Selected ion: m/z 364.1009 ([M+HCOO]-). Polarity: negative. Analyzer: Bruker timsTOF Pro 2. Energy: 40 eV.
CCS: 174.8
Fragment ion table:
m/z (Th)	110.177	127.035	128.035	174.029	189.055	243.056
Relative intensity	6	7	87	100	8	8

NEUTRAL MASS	319.1031
PRECURSOR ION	C15H17F3NO6-
FRAGMENTS	189.055 C11H9O3-, 174.029 C8H5F3O-, 128.035 C5H6NO3-, 127.035 C7H5F2-
FORMULA	C14H16F3NO4
RDBE	6
GROUPS	amide; alcohol; methoxy; benzene ring; trifluoromethyl
SMILES	COC(C(=O)NC1COCC1O)c1ccccc1C(F)(F)F
